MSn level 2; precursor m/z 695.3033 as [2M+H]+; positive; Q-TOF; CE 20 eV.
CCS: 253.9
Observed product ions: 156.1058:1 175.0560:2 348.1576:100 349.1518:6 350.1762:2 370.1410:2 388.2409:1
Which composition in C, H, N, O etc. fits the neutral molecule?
C17H21N3O5
Ion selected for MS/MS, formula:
C34H43N6O10+
